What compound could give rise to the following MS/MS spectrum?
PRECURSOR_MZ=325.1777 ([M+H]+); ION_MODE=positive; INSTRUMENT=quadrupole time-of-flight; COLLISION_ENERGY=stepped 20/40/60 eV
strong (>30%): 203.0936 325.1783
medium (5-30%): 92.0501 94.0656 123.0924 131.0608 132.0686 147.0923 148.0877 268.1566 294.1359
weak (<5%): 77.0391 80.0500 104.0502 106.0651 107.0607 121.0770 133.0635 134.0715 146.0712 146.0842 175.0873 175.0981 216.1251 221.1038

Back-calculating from [M+H]+, 325.1777 - 1.0073 yields a neutral mass of 324.1704 Da.
Even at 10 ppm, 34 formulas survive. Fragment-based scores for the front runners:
C17H20N6O +1.7 ppm, 98%
C14H21FN6O2 -1.8 ppm, 94%
C15H25N4O2P -3.4 ppm, 84%
Final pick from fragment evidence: C17H20N6O, at +1.7 ppm, RDBE 11.
Interpretation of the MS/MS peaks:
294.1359 C16H16N5O+, loss of methylamine (CH5N)
203.0936 C10H11N4O+, loss of C7H10N2
132.0686 C8H8N2+, loss of C9H13N4O
131.0608 C8H7N2+, loss of C9H14N4O
123.0924 C7H11N2+, loss of C10H10N4O
94.0656 C6H8N+, loss of C11H13N5O
92.0501 C6H6N+, loss of C11H15N5O
Putative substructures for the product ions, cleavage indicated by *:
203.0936 *C(=O)c1cc(-c2c(C)nn(C)c2C)n[nH]1
123.0924 *N(C)Cc1cccnc1
94.0656 *Cc1cccnc1
92.0501 *Cc1cccnc1
The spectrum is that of N,1',3',5'-tetramethyl-N-[(pyridin-3-yl)methyl]-1H,1'H-[3,4'-bipyrazole]-5-carboxamide, C17H20N6O, SMILES n1[nH]c(C(=O)N(C)Cc2cccnc2)cc1-c1c(C)nn(C)c1C.
